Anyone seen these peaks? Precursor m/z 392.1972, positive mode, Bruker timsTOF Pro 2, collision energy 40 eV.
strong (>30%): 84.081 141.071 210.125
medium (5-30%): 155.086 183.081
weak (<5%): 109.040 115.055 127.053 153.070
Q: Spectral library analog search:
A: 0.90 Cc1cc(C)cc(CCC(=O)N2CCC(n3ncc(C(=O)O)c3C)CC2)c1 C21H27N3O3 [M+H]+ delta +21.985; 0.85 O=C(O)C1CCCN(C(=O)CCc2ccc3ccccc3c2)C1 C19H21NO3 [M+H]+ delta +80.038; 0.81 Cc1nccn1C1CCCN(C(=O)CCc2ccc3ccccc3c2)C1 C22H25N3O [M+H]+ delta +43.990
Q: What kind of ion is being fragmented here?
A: [M+H]+
Q: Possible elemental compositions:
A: C23H25N3O3 (+0.8 ppm), C21H24F3N3O (+7.1 ppm), C14H28F3N3O6 (-7.9 ppm), C20H35Cl2NS (+8.2 ppm); 79 CHNOPSFCl formulas within 10 ppm
Q: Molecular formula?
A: C23H25N3O3
Q: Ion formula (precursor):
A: C23H26N3O3+
Q: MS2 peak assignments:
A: 210.125 C10H16N3O2+; 183.081 C13H11O+; 155.086 C12H11+; 141.071 C11H9+; 109.040 C5H5N2O+; 84.081 C5H10N+
Q: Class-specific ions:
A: 84.081 = tetrahydropyridinium (piperidine type)
Q: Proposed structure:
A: Cc1c(C(=O)O)cnn1C1CCN(C(=O)CCc2ccc3ccccc3c2)CC1
Q: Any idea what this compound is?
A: 5-methyl-1-{1-[3-(naphthalen-2-yl)propanoyl]piperidin-4-yl}-1H-pyrazole-4-carboxylic acid
